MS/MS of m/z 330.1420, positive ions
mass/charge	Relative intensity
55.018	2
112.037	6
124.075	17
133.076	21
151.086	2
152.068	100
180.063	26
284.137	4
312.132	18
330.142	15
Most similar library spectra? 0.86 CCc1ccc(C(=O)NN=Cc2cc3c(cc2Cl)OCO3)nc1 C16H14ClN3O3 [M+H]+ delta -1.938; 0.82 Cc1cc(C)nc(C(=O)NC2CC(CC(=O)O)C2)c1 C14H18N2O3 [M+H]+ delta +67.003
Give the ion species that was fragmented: [M+H]+
What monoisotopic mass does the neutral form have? 329.1351
Molecular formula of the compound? C15H18F3N3O2
Which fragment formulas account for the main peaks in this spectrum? 180.063 C7H9F3NO+; 152.068 C6H9F3N+; 133.076 C8H9N2+
Canonical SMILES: CCc1ccnc(C(=O)NC2CCCN(CC(F)(F)F)C2=O)c1
Instrument: Orbitrap ID-X
Collision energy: NCE 30%
